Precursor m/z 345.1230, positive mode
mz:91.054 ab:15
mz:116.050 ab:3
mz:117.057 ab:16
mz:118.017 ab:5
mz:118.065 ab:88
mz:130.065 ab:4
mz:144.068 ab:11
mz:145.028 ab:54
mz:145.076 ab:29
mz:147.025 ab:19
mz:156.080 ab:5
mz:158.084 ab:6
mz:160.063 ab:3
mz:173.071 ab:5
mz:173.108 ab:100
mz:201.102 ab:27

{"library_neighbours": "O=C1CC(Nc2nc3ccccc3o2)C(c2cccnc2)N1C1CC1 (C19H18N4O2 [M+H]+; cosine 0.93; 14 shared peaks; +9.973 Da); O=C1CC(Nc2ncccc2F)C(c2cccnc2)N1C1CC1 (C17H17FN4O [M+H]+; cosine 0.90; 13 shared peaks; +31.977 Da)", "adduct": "[M+H]+", "formula": "C16H17ClN6O", "precursor_ion": "C16H18ClN6O+", "fragments": "173.108 C11H13N2+; 145.028 C4H6ClN4+; 118.065 C8H8N+", "groups": "lactam, pyridine, pyrimidine, aryl chloride", "smiles": "Nc1ncnc(NC2CC(=O)N(C3CC3)C2c2cccnc2)c1Cl", "instrument": "Bruker timsTOF Pro 2", "collision_energy": "40 eV", "ccs": "186.1"}
